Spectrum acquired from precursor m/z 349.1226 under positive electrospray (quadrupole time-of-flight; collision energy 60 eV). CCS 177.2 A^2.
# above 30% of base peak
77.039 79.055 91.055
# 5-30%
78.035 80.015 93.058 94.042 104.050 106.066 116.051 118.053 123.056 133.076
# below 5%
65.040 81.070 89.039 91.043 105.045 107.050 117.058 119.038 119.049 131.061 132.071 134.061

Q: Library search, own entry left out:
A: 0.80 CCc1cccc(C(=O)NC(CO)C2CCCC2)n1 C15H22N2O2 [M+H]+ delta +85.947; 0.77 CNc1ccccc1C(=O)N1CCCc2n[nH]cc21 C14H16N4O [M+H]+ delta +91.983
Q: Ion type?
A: [M+H]+
Q: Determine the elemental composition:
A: C17H20N2O4S
Q: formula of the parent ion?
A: C17H21N2O4S+
Q: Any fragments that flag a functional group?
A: 77.039 = phenyl
Q: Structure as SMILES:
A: c1cc(S(C)(=O)=O)ccc1OCCNC(=O)C1(C#N)CC2(CC2)C1
